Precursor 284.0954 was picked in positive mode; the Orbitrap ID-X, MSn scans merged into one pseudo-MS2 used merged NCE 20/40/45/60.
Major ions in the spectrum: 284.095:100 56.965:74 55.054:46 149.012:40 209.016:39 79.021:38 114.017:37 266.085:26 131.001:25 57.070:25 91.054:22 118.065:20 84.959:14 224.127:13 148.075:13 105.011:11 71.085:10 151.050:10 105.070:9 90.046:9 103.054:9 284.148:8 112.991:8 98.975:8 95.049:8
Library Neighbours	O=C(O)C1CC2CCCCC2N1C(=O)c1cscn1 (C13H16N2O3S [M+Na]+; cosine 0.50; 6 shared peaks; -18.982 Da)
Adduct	[M+H]+
Neutral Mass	283.0878
Candidate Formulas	C13H17NO4S (+1.0 ppm), C11H19F2NOS2 (+1.8 ppm), C6H12ClF2N9 (+3.2 ppm), C14H13N5S (-3.7 ppm); 15 CHNOPSFCl formulas within 5 ppm
Formula	C13H17NO4S
Neutral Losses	H2O (water) to 266.085
Diagnostic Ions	91.054 = benzyl/tropylium, 57.070 = butyl cation
Smiles	O=C(O)c1cccc(CCNS(=O)(=O)CC2CC2)c1
